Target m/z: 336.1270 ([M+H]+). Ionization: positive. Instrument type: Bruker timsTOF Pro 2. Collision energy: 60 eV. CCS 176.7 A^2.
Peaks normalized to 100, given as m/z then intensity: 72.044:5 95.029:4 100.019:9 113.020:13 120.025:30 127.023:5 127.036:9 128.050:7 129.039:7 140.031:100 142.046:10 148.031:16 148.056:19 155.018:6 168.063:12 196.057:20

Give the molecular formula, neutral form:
C15H15F2N5O2
Compound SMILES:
CN(C)C(=O)c1cn(C2CCN(c3c(F)cccc3F)C2=O)nn1
Name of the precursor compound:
1-[1-(2,6-difluorophenyl)-2-oxopyrrolidin-3-yl]-N,N-dimethyl-1H-1,2,3-triazole-4-carboxamide
